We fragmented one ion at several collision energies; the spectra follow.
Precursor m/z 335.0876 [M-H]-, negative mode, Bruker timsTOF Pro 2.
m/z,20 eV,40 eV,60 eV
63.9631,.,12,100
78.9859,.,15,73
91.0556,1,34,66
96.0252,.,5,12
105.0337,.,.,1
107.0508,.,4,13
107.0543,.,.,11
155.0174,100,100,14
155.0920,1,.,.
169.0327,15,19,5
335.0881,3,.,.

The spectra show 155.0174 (C7H7O2S-) as the strongest signal at low energy, with 63.9631 (O2S-) taking its place at high energy.
Give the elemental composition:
C16H17FN2O3S
Annotation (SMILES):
c1(S(=O)(=O)CC(C)NC(=O)c2ccncc2F)ccc(C)cc1
